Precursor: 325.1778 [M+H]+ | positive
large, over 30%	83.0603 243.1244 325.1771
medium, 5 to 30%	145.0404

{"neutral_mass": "324.1699", "formula": "C17H20N6O", "fragments": "243.1244 C13H15N4O+; 145.0404 C8H5N2O+; 83.0603 C4H7N2+", "groups": "amide, tertiary amine, benzene ring, piperazine, imidazole, pyrazole", "smiles": "CN1CCN(C(=O)c2cccc3cn[nH]c23)CC1c1nccn1C", "instrument": "Bruker timsTOF Pro 2", "collision_energy": "20 eV", "ccs": "174.8"}
